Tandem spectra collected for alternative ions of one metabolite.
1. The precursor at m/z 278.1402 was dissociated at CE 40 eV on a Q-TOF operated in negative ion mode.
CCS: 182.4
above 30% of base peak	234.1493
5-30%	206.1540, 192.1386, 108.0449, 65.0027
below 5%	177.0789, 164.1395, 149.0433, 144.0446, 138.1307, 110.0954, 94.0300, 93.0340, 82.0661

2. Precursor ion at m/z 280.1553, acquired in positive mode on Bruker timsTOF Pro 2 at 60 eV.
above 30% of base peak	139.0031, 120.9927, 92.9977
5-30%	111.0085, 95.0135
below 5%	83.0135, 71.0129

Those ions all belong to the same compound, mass 279.1475 from 278.1402 as [M-H]-, 279.1480 from 280.1553 as [M+H]+.
Candidate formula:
C15H21NO4
Propose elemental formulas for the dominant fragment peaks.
from the [M+H]+ precursor, 139.0031 C6H3O4+, 120.9927 C6HO3+, 111.0085 C5H3O3+, 95.0135 C5H3O2+, 92.9977 C5HO2+
Name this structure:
5-[3-(pentan-3-yl)pyrrolidine-1-carbonyl]furan-3-carboxylic acid
Proposed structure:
C1CC(C(CC)CC)CN1C(=O)c1cc(C(=O)O)co1
